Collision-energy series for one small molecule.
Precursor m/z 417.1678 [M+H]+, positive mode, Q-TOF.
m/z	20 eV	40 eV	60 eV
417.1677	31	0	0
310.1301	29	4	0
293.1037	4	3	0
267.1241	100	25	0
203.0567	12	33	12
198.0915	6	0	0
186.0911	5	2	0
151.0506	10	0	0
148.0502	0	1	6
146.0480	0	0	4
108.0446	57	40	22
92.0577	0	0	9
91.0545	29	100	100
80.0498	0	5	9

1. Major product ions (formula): 203.0567 C9H7N4O2+; 108.0446 C6H6NO+; 91.0545 C7H7+
2. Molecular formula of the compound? C22H20N6O3
3. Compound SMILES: Cc1c(C(=O)NCc2cccnc2OCc2ccccc2)cnn1-c1ccc(=O)[nH]n1
